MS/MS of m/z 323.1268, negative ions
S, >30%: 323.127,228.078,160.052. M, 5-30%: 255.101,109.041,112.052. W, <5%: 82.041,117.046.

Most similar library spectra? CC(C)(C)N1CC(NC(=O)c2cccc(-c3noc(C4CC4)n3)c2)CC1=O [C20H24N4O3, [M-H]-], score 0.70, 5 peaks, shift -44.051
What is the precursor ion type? [M-H]-
Candidate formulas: C18H19F3O2 (+1.1 ppm), C16H16N6O2 (+1.9 ppm), C10H18F2N6O4 (-5.2 ppm); 52 CHNOPSFCl formulas within 10 ppm
Which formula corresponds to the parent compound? C16H16N6O2
Looking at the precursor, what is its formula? C16H15N6O2-
Note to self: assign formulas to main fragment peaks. 255.101 C12H11N6O-, 228.078 C12H10N3O2-, 160.052 C8H6N3O-
Report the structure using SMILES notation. Cc1nc(CNC(=O)c2cccc(-c3noc(C4CC4)n3)c2)n[nH]1
Chemical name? 3-(5-cyclopropyl-1,2,4-oxadiazol-3-yl)-N-[(5-methyl-1H-1,2,4-triazol-3-yl)methyl]benzamide
Instrument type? Bruker timsTOF Pro 2
Energy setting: stepped 20/40/60 eV
CCS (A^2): 188.4
